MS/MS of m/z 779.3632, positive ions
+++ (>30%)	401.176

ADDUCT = [2M+Na]+
FORMULA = C19H24F2N4O2
INSTRUMENT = Bruker timsTOF Pro 2
COLLISION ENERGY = 20 eV
CCS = 263.6
